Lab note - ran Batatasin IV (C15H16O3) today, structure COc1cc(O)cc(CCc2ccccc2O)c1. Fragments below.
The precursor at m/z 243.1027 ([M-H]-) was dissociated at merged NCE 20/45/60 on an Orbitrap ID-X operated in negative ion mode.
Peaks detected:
243.102 (100), 122.037 (77, C7H6O2-), 137.060 (49, C8H9O2-), 106.042 (11, C7H6O-), 137.023 (2)
